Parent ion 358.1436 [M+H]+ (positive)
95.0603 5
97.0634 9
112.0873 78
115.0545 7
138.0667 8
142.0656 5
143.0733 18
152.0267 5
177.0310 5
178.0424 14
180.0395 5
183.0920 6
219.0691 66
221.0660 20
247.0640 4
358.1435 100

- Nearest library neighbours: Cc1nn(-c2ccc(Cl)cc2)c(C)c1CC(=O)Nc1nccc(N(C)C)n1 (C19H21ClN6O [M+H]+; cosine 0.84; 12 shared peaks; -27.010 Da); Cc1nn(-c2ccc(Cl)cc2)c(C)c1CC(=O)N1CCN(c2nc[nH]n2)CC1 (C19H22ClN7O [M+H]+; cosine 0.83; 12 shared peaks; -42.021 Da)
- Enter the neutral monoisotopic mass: 357.1356
- Which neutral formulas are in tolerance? C18H20ClN5O (+1.9 ppm), C17H20N5O2P (+2.4 ppm), C14H28ClNO5S (-3.8 ppm), C12H19N7O6 (-9.4 ppm); 72 CHNOPSFCl formulas within 10 ppm
- Anyone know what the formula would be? C18H20ClN5O
- What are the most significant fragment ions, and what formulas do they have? 247.0640 C13H12ClN2O+, 219.0691 C12H12ClN2+, 183.0920 C12H11N2+, 138.0667 C6H8N3O+, 112.0873 C5H10N3+, 95.0603 C5H7N2+
- Double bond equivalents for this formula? 11
- Functional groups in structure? amide, benzene ring, pyrazole, aryl chloride
- Name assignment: 2-[1-(4-chlorophenyl)-3,5-dimethyl-1H-pyrazol-4-yl]-N-(1,3-dimethyl-1H-pyrazol-5-yl)acetamide
- Assigned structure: N(C(=O)Cc1c(C)nn(-c2ccc(Cl)cc2)c1C)c1cc(C)nn1C
- Instrument: Bruker timsTOF Pro 2
- Which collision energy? 20/40/60 eV combined
- Collision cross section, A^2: 193.9
